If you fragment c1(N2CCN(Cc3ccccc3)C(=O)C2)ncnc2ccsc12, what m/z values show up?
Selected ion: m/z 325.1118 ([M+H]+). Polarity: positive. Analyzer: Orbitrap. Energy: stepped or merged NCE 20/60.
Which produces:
[325.1112, 100] [164.0274, 19] [190.1337, 19] [178.0431, 17] [136.0867, 16] [165.0354, 10] [136.0087, 9] [91.0540, 8] [150.0244, 7] [162.1024, 7] [137.0166, 5] [234.0570, 4] [177.0355, 4] [179.0510, 3] [151.0323, 3]
